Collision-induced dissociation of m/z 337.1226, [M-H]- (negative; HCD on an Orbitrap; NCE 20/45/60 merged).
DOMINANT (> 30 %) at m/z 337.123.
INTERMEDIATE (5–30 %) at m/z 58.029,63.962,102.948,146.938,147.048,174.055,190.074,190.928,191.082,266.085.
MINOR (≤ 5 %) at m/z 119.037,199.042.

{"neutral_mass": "338.1300", "precursor_ion": "C16H21N2O4S-", "fragments": "190.074 C10H10N2O2-, 174.055 C10H8NO2-, 147.048 C6H11O2S-, 63.962 O2S-, 58.029 C2H4NO-", "formula": "C16H22N2O4S", "rdbe": "7", "groups": "lactam, aniline nitrogen, sulfonamide, benzene ring", "smiles": "C1COc2ccc(NS(=O)(=O)C3CCCCC3)cc2C(=O)N1C"}
